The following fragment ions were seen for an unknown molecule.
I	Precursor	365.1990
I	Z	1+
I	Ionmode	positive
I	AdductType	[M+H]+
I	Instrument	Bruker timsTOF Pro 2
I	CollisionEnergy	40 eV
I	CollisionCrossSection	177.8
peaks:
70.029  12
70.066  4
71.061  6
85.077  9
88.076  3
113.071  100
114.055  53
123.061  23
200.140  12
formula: C18H25FN4O3
smiles: Cc1ccc(CNC(=O)N2CCN(C(=O)N3CCOCC3)CC2)cc1F
